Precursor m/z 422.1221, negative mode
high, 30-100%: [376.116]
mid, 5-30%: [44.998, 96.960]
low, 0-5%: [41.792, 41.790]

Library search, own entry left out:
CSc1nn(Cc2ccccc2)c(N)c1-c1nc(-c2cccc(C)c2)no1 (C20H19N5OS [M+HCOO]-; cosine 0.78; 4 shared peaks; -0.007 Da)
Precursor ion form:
[M+HCOO]-
Write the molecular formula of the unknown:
C18H23N3O2S2
Write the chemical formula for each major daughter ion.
376.116 C18H22N3O2S2-, 96.960 HO4S-
Which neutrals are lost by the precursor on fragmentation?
CH2O2 (formic acid from the adduct) to 376.116
In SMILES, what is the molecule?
O=C(NCC1(N2CCOCC2)CCSCC1)c1ccc2ncsc2c1
MS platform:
Orbitrap ID-X
Which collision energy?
NCE 15%
